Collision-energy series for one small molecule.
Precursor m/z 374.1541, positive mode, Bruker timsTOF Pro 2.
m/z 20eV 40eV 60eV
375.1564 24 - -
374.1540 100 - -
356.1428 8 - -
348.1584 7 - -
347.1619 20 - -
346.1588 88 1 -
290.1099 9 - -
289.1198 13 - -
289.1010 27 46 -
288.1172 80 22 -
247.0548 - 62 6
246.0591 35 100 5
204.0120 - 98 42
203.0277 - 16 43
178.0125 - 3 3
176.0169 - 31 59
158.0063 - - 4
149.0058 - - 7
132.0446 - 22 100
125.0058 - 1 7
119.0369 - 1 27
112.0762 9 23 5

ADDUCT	[M+H]+
FORMULA	C19H23N3O3S
SMILES	c1(OC(C)C)ccc(-c2nc(C(=O)N3CCNC(=O)C3(C)C)cs2)cc1
